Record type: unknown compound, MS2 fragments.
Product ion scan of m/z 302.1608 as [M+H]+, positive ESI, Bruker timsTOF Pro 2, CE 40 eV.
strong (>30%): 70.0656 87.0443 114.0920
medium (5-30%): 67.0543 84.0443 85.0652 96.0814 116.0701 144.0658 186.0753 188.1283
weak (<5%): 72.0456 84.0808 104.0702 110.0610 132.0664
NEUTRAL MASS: 301.1525
PRECURSOR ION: C14H24NO6+
FRAGMENTS: 114.0920 C6H12NO+; 96.0814 C6H10N+; 87.0443 C4H7O2+; 85.0652 C5H9O+; 70.0656 C4H8N+
FORMULA: C14H23NO6
RDBE: 4
GROUPS: ester, amide, methoxy
SMILES: O(C)C(=O)CCN(CC1CCCO1)C(=O)C1COCCO1
